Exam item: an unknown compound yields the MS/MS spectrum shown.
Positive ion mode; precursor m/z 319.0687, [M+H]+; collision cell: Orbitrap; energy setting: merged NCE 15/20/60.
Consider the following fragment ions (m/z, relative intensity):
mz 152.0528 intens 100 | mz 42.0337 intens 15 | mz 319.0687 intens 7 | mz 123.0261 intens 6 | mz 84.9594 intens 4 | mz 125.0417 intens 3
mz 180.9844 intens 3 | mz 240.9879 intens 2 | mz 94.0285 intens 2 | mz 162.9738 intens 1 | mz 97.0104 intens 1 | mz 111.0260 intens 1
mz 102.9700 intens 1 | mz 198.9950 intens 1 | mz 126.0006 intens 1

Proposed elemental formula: C14H14N4OS2. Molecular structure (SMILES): Cc1cc(=O)n2nc(CN3CCc4sccc4C3)sc2n1.
